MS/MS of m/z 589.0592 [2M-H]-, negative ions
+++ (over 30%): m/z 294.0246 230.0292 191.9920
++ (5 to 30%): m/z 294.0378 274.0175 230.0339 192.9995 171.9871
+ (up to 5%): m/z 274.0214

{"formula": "C10H11F2NO5S", "fragments": "230.0292 C9H9FNO3S-, 191.9920 C9H3FNOS-, 171.9871 C6H3FNO2S-", "smiles": "CC(O)(CNS(=O)(=O)c1c(F)cccc1F)C(=O)O", "instrument": "Bruker timsTOF Pro 2", "collision_energy": "40 eV", "ccs": "207.3"}
